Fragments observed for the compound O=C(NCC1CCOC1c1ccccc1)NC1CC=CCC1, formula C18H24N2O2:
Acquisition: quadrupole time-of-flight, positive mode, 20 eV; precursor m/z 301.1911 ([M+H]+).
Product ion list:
|MZ|Rel. Int.|label|
|---|---|---|
|73.0399|28|C2H5N2O+|
|81.0701|24|C6H9+|
|96.0809|48|C6H10N+|
|98.0968|22|C6H12N+|
|141.1025|178|C7H13N2O+|
|143.0860|190|C11H11+|
|153.1029|999|C8H13N2O+|
|161.0965|101|C11H13O+|
|178.1232|67|C11H16NO+|
|301.1915|138|C18H25N2O2+|
